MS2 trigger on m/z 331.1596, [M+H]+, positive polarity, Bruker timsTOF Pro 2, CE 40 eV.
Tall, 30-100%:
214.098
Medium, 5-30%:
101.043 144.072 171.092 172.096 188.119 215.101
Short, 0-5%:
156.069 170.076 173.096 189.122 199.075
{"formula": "C17H22N4OS", "name": "1-{1-[3-(1H-imidazol-1-yl)phenyl]ethyl}-3-(thian-4-yl)urea", "smiles": "CC(NC(=O)NC1CCSCC1)c1cccc(-n2ccnc2)c1"}
